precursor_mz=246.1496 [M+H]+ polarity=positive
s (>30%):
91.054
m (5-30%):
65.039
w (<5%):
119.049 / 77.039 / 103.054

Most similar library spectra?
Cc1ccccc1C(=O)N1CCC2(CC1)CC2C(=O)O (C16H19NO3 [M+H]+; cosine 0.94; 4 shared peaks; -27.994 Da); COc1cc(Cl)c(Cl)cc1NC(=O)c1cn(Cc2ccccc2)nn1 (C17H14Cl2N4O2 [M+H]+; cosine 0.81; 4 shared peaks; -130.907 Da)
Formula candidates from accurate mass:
C12H20FNO3 (-1.6 ppm), C15H19NO2 (+3.0 ppm), C10H19F4NO (+8.3 ppm); 6 CHNOPSFCl formulas within 10 ppm
What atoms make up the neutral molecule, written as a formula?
C15H19NO2
Annotate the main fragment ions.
119.049 C8H7O+, 91.054 C7H7+, 65.039 C5H5+
Proposed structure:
O=C(NC1CCCCC1)C1Cc2ccccc2O1
Which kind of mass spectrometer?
Bruker timsTOF Pro 2
Collision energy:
60 eV
CCS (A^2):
160.0
